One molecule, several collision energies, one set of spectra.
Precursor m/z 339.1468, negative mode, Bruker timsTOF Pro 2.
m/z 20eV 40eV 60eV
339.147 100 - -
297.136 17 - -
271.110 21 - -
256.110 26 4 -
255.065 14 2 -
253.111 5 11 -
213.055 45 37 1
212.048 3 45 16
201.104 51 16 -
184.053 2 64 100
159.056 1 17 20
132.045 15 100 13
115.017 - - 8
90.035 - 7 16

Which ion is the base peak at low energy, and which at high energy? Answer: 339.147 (C18H19N4O3-) and 184.053 (C10H6N3O-), respectively.
adduct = [M-H]-
fragments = 297.136 C16H17N4O2-, 253.111 C14H13N4O-, 201.104 C12H13N2O-, 184.053 C10H6N3O-, 159.056 C9H7N2O-
formula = C18H20N4O3
smiles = Cc1noc(C)c1NC(=O)c1cc(C2CC2)nc2onc(C(C)C)c12
